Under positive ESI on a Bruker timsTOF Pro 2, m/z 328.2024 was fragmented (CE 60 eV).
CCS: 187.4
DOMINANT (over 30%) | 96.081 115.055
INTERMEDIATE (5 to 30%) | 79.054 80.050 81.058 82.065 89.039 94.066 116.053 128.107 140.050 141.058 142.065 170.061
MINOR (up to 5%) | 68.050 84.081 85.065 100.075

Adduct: [M+H]+
Candidate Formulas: C19H25N3O2 (+1.4 ppm), C18H30ClNO2 (-4.2 ppm), C11H30ClN7S (-6.3 ppm); 27 CHNOPSFCl formulas within 10 ppm
Formula: C19H25N3O2
Smiles: COC1CC(CN(C)C(=O)c2ccc(C3(C#N)CC3)cc2)N(C)C1
